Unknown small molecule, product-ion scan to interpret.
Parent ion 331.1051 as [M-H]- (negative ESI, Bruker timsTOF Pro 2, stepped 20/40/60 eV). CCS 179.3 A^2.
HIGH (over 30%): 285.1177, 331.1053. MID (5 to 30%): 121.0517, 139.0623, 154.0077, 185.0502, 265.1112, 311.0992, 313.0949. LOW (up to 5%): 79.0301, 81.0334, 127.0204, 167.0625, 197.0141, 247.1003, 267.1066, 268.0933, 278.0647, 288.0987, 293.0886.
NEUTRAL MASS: 332.1119
NEUTRAL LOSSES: H2O (water) to 313.0949; FH (hydrogen fluoride) to 311.0992
FORMULA: C13H18F2N4O2S
RDBE: 6
GROUPS: amide; thioether; pyrazole
SMILES: C(N)(=O)c1c(SC)nn(C)c1NC(=O)C1CCCC(F)(F)C1
